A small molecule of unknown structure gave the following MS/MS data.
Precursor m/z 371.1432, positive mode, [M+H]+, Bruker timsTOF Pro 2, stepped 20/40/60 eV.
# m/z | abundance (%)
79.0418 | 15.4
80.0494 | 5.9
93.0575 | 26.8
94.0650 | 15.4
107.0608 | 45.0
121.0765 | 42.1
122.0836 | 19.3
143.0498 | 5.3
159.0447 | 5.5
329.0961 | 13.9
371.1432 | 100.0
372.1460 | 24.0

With [M+H]+ as the ion type, we get M = 371.1432 - 1.0073 = 370.1359.
Elemental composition C20H22N2O3S (+2.2 ppm, RDBE 11), picked from 105 formulas within 10 ppm.
Going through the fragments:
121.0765 C7H9N2+, loss of C13H14O3S
107.0608 C6H7N2+, loss of C14H16O3S
94.0650 C6H8N+, loss of C14H15NO3S
93.0575 C6H7N+, loss of C14H16NO3S
79.0418 C5H5N+, loss of C15H18NO3S
The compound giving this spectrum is N-methyl-4-(propan-2-yloxy)-N-[(pyridin-3-yl)methyl]naphthalene-1-sulfonamide, C20H22N2O3S, SMILES n1cccc(CN(C)S(=O)(=O)c2ccc(OC(C)C)c3ccccc23)c1.
